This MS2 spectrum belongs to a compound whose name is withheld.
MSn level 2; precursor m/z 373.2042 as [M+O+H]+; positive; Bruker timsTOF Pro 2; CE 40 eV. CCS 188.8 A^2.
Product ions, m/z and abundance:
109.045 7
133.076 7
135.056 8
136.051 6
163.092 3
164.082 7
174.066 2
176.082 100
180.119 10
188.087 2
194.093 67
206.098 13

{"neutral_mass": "356.2012", "precursor_ion": "C20H26FN4O2+", "fragments": "206.098 C12H13FNO+; 180.119 C11H15FN+; 176.082 C9H10N3O+; 164.082 C8H10N3O+; 109.045 C7H6F+", "formula": "C20H25FN4O", "rdbe": "10", "smiles": "Cn1cc(C2CCCN2C(=O)NCC2(c3ccc(F)cc3)CCC2)cn1"}
